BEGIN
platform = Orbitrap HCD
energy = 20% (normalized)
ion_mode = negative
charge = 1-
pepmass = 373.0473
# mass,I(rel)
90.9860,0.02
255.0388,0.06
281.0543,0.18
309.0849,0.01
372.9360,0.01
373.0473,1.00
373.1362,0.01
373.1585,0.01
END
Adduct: [M-H]-
Formula: C15H13F3N2O4S
Precursor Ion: C15H12F3N2O4S-
Fragments: 281.0543 C13H8F3N2O2-, 255.0388 C11H6F3N2O2-
Smiles: O=C(c1cc2cccc(C(F)(F)F)c2[nH]c1=O)N1CCS(=O)(=O)CC1
